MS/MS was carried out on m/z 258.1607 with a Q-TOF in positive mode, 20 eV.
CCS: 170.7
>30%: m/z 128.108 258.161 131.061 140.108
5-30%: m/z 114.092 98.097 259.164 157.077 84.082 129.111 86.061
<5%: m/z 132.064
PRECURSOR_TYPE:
[M+H]+
If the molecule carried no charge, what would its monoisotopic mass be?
257.1528
Best-matching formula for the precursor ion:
C15H20N3O+
Identify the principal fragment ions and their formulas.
157.077 C10H9N2+, 140.108 C8H14NO+, 131.061 C8H7N2+, 128.108 C7H14NO+, 114.092 C6H12NO+, 98.097 C6H12N+, 86.061 C4H8NO+, 84.082 C5H10N+
Any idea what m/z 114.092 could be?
C6H12NO+
Which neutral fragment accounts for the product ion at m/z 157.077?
C5H11NO
Which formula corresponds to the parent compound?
C15H19N3O
Ring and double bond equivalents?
8
Which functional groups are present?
tertiary amine, aniline nitrogen, nitrile, benzene ring, morpholine
Candidate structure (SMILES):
C1(N2CCOC(CNc3ccc(C#N)cc3)C2)CC1
Q: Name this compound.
4-{[(4-cyclopropylmorpholin-2-yl)methyl]amino}benzonitrile
